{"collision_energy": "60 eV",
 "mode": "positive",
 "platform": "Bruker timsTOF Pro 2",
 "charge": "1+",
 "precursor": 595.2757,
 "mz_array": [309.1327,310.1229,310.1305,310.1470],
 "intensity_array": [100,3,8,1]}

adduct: [2M+Na]+
formula: C15H18N4O2
fragments: 309.1327 C15H18N4NaO2+
